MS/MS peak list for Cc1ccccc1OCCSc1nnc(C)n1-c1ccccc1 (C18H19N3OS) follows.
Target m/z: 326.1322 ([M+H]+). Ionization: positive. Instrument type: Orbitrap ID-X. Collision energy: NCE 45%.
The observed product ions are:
large, above 30% of base peak: 135.0801 [C9H11O+] 149.0165 190.0432 [C9H8N3S+] 191.0510 [C9H9N3S+] 192.0588 [C9H10N3S+] 218.0747 [C11H12N3S+] | medium, 5-30%: 91.0539 [C7H7+] 107.0852 [C8H11+]
